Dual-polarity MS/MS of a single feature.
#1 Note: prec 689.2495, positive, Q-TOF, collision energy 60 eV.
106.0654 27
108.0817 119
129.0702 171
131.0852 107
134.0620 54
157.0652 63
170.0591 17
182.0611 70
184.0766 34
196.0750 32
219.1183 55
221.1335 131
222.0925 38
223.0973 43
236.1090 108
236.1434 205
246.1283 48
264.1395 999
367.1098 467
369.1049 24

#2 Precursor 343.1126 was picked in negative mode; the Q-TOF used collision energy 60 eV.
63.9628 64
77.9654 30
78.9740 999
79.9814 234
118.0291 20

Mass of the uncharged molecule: 344.1211 from 689.2495 as [2M+H]+; 344.1199 from 343.1126 as [M-H]-.
Which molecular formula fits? C18H20N2O3S
Which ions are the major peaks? from the [M-H]- precursor, 79.9814 H2NO2S-; 78.9740 HNO2S-; 77.9654 NO2S-; 63.9628 O2S-
Inferred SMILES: NS(=O)(=O)Cc1cccc(NC(=O)C2CCCc3ccccc32)c1
Title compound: N-[3-(sulfamoylmethyl)phenyl]-1,2,3,4-tetrahydronaphthalene-1-carboxamide
